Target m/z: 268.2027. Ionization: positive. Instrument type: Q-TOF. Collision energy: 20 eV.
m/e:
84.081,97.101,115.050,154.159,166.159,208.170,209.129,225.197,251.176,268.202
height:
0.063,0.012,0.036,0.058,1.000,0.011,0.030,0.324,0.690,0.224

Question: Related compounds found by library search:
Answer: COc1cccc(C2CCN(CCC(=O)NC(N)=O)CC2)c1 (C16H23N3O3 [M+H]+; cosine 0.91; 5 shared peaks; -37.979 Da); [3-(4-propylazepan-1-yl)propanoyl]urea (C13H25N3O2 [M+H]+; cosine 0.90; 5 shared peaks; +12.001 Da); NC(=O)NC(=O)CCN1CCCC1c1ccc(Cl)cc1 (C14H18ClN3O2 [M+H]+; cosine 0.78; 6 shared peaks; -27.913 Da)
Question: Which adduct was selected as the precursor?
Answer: [M+H]+
Question: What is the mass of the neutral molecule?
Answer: 267.1947
Question: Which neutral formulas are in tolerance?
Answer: C7H25N9S (+0.2 ppm), C11H26FN3O3 (-1.5 ppm), C14H25N3O2 (+2.8 ppm), C9H26ClN7 (+6.0 ppm), C7H22FN9O (+8.6 ppm)
Question: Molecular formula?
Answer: C14H25N3O2
Question: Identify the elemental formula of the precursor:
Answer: C14H26N3O2+
Question: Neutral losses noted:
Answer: H3N (ammonia) to 251.176; CHNO (isocyanic acid) to 225.197
Question: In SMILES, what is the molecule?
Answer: C=CCN(CCC(=O)NC(N)=O)CC1CCCCC1
